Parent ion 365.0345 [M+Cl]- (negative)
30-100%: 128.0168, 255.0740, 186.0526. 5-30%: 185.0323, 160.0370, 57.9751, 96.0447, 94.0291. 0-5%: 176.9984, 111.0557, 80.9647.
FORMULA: C14H13F3N2O2S
FRAGMENTS: 57.9751 CNS-
SMILES: Cc1nc(SCC(=O)Nc2cccc(C(F)(F)F)c2)oc1C
INSTRUMENT: Orbitrap ID-X
COLLISION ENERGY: NCE 60
